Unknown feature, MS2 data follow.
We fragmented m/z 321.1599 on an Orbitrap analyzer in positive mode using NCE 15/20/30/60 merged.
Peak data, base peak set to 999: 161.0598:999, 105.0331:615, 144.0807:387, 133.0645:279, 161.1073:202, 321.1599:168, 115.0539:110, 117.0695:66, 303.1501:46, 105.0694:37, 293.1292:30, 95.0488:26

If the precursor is [M+H]+, then M = 321.1599 - 1.0073 = 320.1526 Da.
Neutral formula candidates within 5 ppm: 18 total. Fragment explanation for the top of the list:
C11H22FN6O2P +0.1 ppm, 82%
C20H20N2O2 +0.5 ppm, 100%
C17H21FN2O3 -3.1 ppm, 100%
C8H23F2N6O3P -3.5 ppm, 76%
C18H25O3P -4.7 ppm, 79%
Tie-break: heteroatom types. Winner C20H20N2O2 (+0.5 ppm, RDBE 12); runner-up C17H21FN2O3 needs more element kinds.
Explained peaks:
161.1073 C10H13N2+, loss of C10H8O2
161.0598 C10H9O2+, loss of C10H12N2
144.0807 C10H10N+, loss of C10H11NO2
133.0645 C9H9O+, loss of C11H12N2O
105.0331 C7H5O+, loss of C13H16N2O; benzoyl
Substructure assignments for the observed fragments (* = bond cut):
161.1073 *NCCc1c[nH]c2ccccc12
161.0598 *C(=O)CCC(=O)c1ccccc1
144.0807 *CCc1c[nH]c2ccccc12
133.0645 *CCC(=O)c1ccccc1
Verdict: O=C(CCC(=O)c1ccccc1)NCCc1c[nH]c2ccccc12 (formula C20H20N2O2).
